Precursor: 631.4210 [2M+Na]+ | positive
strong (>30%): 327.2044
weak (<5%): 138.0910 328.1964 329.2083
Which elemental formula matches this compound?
C18H28N2O2
Candidate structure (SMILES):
CCC(Cc1ccc(C)cc1)NC(=O)N1CCC(C(C)O)C1
MS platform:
Bruker timsTOF Pro 2
CE:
60 eV
CCS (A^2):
248.2
